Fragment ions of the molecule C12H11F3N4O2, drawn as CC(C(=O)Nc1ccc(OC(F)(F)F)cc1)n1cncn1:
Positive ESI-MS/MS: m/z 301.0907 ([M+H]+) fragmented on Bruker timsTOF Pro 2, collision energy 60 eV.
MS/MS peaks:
tall (above 30% of base peak) | 204.0632, 176.0326, 118.0654, 117.0576, 91.0548, 70.0406
medium (5-30%) | 162.0289, 106.0655
